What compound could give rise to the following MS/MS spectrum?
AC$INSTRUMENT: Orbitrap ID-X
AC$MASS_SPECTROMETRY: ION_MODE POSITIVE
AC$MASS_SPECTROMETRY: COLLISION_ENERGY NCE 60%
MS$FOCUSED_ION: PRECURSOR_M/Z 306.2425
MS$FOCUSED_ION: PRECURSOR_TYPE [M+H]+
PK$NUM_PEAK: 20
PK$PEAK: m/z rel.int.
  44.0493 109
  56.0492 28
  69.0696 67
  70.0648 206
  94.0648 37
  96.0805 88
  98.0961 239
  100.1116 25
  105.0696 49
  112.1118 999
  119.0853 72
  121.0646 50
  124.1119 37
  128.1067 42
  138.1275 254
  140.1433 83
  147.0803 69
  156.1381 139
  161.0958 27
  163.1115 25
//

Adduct [M+H]+ -> M = 306.2425 - 1.0073 = 305.2352 Da
Within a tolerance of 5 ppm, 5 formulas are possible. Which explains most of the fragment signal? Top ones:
C19H31NO2 -0.8 ppm, 100%
C12H31N7S -3.1 ppm, 81%
C12H28FN7O +4.2 ppm, 88%
Of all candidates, C19H31NO2 explains the product ions best (-0.8 ppm, RDBE 5).
Taking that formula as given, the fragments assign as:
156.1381 C9H18NO+, loss of C10H14O
140.1433 C9H18N+, loss of C10H14O2
138.1275 C9H16N+, loss of C10H16O2
119.0853 C9H11+, loss of C10H21NO2
112.1118 C7H14N+, loss of C12H18O2
98.0961 C6H12N+, loss of C13H20O2
96.0805 C6H10N+, loss of C13H22O2
70.0648 C4H8N+, loss of C15H24O2
44.0493 C2H6N+, loss of C17H26O2
Pieces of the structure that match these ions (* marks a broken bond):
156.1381 *CC(O)CN1CCC(C)CC1
140.1433 *CC(*)CN1CCC(C)CC1
138.1275 *CC(*)CN1CCC(C)CC1
112.1118 *CN1CCC(C)CC1
Spectrum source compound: Cc1ccc(C(C)C)c(OCC(O)CN2CCC(C)CC2)c1, C19H31NO2.
